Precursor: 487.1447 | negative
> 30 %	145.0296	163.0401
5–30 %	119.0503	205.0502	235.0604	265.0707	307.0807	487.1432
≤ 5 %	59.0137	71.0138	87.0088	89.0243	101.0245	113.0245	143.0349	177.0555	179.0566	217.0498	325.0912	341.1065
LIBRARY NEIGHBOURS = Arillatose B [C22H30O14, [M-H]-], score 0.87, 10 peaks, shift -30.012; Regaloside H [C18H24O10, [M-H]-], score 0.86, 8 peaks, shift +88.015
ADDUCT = [M-H]-
NEUTRAL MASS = 488.1530
FORMULA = C21H28O13
FRAGMENTS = 307.0807 C15H15O7-, 265.0707 C13H13O6-, 235.0604 C12H11O5-, 205.0502 C11H9O4-, 163.0401 C9H7O3-, 145.0296 C9H5O2-, 119.0503 C8H7O-, 87.0088 C3H3O3-
CLASS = Phenylpropanoids and polyketides > Cinnamic acids and derivatives > Hydroxycinnamic acids and derivatives
GROUPS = ester, phenol, alcohol, glycoside, benzene ring
SMILES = c1cc(O)ccc1C=CC(=O)OCC1OC(OC2(CO)OC(CO)C(O)C2O)C(O)C(O)C1O
INSTRUMENT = Orbitrap ID-X
COLLISION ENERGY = NCE 30%
